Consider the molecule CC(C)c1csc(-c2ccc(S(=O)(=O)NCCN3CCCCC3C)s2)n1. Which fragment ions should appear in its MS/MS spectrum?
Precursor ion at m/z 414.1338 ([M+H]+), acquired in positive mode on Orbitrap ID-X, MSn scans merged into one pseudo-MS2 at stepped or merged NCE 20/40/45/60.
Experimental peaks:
STRONG (30-100%) at m/z 112.1119 / 126.1275 / 160.0214 / 205.1005 / 208.0249 / 414.1335.
MEDIUM (5-30%) at m/z 42.0338 / 44.0495 / 55.0542 / 56.0494 / 58.0650 / 135.0222 / 174.0372 / 191.9935 / 210.0406 / 224.0198.
